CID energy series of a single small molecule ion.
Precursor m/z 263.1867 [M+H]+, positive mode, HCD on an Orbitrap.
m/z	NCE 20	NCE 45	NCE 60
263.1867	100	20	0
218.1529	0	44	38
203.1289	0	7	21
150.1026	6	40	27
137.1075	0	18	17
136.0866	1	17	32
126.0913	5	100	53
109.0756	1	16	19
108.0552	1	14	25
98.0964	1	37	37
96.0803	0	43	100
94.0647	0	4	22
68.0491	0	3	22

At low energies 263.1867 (C14H23N4O+) dominates the spectrum; 96.0803 (C6H10N+) does so at high energies.
{"formula": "C14H22N4O", "smiles": "CC1CN(C2COC2)CC(C)N1c1ccc(N)nc1"}
